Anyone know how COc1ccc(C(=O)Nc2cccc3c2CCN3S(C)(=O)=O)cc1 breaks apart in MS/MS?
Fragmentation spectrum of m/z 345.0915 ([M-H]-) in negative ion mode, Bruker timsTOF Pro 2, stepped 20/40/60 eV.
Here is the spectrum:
m/z|I(rel)|annotation
78.984|2|CH3O2S-
130.053|33|C8H6N2-
157.040|4|C9H5N2O-
249.067|26|C15H9N2O2-
251.081|3|C15H11N2O2-
265.098|100|C16H13N2O2-
266.105|72|
345.091|87|C17H17N2O4S-
Ion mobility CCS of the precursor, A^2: 205.1
